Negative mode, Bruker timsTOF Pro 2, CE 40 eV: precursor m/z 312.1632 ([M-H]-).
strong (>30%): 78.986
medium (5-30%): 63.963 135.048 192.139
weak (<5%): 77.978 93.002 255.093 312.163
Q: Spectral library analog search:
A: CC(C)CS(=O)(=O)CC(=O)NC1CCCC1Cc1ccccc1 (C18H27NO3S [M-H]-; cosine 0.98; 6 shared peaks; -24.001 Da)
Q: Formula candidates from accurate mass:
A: C16H27NO3S (-2.2 ppm), C9H24FN7O2S (+2.7 ppm), C16H24FNO4 (+4.9 ppm), C13H29Cl2N3O (+5.5 ppm), C13H28FNO4S (-5.8 ppm); 24 CHNOPSFCl formulas within 10 ppm
Q: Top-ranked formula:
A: C16H27NO3S
Q: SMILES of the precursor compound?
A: C1CC2C3CC(NC(=O)CS(=O)(=O)CC(C)C)C(C3)C2C1
